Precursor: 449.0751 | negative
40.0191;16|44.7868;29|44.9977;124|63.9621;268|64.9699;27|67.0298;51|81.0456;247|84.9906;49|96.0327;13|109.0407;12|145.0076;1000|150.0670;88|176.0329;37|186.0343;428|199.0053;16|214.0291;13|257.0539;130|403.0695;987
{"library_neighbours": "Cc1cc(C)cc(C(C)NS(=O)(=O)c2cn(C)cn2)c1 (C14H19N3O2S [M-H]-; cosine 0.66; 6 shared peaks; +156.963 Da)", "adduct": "[M+HCOO]-", "formula": "C15H15F3N4O4S", "precursor_ion": "C16H16F3N4O6S-", "fragments": "403.0695 C15H14F3N4O4S-; 186.0343 C6H8N3O2S-; 176.0329 C7H5F3NO-; 145.0076 C4H5N2O2S-; 84.9906 CF3O-; 81.0456 C4H5N2-; 67.0298 C3H3N2-; 63.9621 O2S-", "smiles": "Cn1cnc(S(=O)(=O)NC2CCN(c3cccc(OC(F)(F)F)c3)C2=O)c1", "instrument": "Orbitrap ID-X, MSn scans merged into one pseudo-MS2", "collision_energy": "NCE 15/20/40/60 merged"}
